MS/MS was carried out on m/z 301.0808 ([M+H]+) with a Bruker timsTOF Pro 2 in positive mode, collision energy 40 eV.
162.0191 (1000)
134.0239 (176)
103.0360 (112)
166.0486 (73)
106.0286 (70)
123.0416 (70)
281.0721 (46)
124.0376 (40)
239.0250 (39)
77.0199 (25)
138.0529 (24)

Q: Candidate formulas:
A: C8H17FN4O3S2 (+3.0 ppm), C13H11F3N2O3 (+4.5 ppm), C14H18FO2PS (-4.6 ppm), C12H13FN2O6 (-7.5 ppm), C10H13ClF4N4 (-9.9 ppm); 57 CHNOPSFCl formulas within 10 ppm
Q: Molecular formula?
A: C13H11F3N2O3
Q: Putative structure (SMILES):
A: O=C(c1ccc2oc(=O)[nH]c2c1)N1CCCC1C(F)(F)F
Q: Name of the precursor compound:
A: 5-[(2S)-2-(trifluoromethyl)pyrrolidine-1-carbonyl]-2,3-dihydro-1,3-benzoxazol-2-one
